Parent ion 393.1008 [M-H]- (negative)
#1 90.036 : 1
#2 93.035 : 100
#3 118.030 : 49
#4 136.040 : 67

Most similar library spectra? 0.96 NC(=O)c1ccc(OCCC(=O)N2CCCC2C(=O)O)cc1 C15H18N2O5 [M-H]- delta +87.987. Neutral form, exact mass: 394.1084. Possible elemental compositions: C20H21ClF2N2S (-0.3 ppm), C22H19ClN2O3 (-0.9 ppm), C18H15ClN8O (+5.9 ppm); 181 CHNOPSFCl formulas within 10 ppm. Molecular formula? C22H19ClN2O3. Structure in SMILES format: NC(=O)c1ccc(OCC(=O)NC(c2ccccc2)c2ccc(Cl)cc2)cc1. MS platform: Bruker timsTOF Pro 2. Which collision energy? 60 eV. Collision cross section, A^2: 193.3.
